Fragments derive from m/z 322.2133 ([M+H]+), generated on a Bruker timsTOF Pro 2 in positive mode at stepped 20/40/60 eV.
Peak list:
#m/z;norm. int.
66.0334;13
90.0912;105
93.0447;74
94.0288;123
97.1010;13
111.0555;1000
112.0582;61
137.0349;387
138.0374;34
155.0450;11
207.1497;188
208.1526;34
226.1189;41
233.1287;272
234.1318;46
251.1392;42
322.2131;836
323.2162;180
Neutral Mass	321.2052
Precursor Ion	C17H28N3O3+
Fragments	233.1287 C13H17N2O2+; 137.0349 C6H5N2O2+; 111.0555 C5H7N2O+
Formula	C17H27N3O3
Rdbe	6
Groups	alcohol, urea, pyridine
Smiles	N(C(=O)Nc1ncccc1OCC1CCCCC1)C(CC)CO
